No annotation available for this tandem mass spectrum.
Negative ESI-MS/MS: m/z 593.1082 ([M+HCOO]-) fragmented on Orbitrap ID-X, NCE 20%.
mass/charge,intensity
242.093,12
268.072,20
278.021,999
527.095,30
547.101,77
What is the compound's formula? C23H16F8N4O3. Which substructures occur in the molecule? amide, urea, benzene ring, pyridine, trifluoromethyl, aryl fluoride. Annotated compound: APS6-45. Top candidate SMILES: CNC(=O)c1cc(Oc2ccc(NC(=O)Nc3cc(C(F)(C(F)(F)F)C(F)(F)F)ccc3F)cc2)ccn1.
